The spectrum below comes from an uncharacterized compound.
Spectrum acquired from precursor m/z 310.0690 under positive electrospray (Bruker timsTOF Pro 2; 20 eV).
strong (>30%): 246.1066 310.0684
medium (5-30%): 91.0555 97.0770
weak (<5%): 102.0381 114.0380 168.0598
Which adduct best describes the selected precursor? [M+H]+
The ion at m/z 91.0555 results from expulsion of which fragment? C6H9N3O2S2
Composition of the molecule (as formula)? C13H15N3O2S2
Note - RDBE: 8
What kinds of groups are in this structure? sulfone; benzene ring; pyrrolidine
Compound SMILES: O=S(=O)(Cc1ccccc1)c1nnc(N2CCCC2)s1
